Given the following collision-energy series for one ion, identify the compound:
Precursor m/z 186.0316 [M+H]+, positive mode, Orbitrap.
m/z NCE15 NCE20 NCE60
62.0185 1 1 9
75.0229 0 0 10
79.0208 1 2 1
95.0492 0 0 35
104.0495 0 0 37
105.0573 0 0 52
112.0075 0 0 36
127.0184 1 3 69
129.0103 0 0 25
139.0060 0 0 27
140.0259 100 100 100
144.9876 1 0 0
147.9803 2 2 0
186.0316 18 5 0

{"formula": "C8H8ClNO2", "smiles": "c1cc(NCC(=O)O)ccc1Cl"}
